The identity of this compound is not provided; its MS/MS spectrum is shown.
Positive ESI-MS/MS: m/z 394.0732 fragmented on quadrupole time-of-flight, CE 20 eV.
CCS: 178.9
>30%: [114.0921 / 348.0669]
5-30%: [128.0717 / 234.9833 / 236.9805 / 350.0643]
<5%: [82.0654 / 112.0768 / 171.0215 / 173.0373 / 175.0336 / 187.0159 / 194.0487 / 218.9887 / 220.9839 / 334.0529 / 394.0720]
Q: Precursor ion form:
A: [M+H]+
Q: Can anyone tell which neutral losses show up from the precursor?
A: CH2O2 (formic acid (or H2O + CO)) to 348.0669
Q: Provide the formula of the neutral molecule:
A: C15H20ClNO7S
Q: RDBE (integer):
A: 6
Q: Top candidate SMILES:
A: COCC1(C(=O)O)CCCN1S(=O)(=O)c1cc(Cl)c(OC)cc1OC
Q: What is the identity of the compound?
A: 1-(5-chloro-2,4-dimethoxybenzenesulfonyl)-2-(methoxymethyl)pyrrolidine-2-carboxylic acid
